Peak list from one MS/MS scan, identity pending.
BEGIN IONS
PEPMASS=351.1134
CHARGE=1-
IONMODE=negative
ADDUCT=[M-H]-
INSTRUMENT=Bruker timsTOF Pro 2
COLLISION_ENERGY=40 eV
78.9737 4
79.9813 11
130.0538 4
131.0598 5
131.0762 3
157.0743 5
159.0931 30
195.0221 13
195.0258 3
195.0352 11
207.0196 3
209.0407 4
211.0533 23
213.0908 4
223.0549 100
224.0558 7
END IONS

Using [M-H]-, the arithmetic 351.1134 + 1.0073 gives 352.1207 Da for M.
For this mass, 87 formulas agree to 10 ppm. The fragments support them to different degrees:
C15H20N4O4S +0.4 ppm, 100%
C14H18FN6O2P -1.7 ppm, 99%
C12H21FN4O5S -2.8 ppm, 95%
C10H21ClN8O2S +2.9 ppm, 95%
C13H25N2O5PS -4.3 ppm, 99%
Equal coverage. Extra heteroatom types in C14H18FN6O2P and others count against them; C15H20N4O4S stands (+0.4 ppm, RDBE 8).
Major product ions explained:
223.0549 C10H11N2O2S-, loss of C5H8N2O2
211.0533 C9H11N2O2S-, loss of C6H8N2O2
209.0407 C9H9N2O2S-, loss of C6H10N2O2
195.0221 C8H7N2O2S-, loss of C7H12N2O2
79.9813 H2NO2S-, loss of C15H17N3O2
Assign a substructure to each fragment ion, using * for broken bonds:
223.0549 *CN1CCCc2ccc(S(N)(=O)=O)cc21
211.0533 *N1CCCc2ccc(S(N)(=O)=O)cc21
209.0407 *N1CCCc2ccc(S(N)(=O)=O)cc21
79.9813 *S(N)(=O)=O
Our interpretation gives 1-{[3-(1-methoxyethyl)-1,2,4-oxadiazol-5-yl]methyl}-1,2,3,4-tetrahydroquinoline-7-sulfonamide (C15H20N4O4S): c1(S(N)(=O)=O)ccc2c(c1)N(Cc1nc(C(C)OC)no1)CCC2
